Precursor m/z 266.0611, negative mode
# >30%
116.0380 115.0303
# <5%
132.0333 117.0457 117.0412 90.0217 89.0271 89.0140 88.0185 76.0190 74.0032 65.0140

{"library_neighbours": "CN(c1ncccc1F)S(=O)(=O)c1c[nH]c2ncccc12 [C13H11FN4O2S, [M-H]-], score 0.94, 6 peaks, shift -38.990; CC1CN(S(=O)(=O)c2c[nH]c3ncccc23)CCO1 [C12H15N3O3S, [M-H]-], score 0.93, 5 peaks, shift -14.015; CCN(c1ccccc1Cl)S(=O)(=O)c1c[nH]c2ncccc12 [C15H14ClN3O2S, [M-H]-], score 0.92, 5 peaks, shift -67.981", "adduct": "[M-H]-", "formula": "C11H13N3O3S", "fragments": "116.0380 C7H4N2-; 115.0303 C7H3N2-; 88.0185 C6H2N-", "smiles": "Cc1ncc(S(=O)(=O)N2CCC(O)C2)cc1C#N", "instrument": "Bruker timsTOF Pro 2", "collision_energy": "60 eV"}
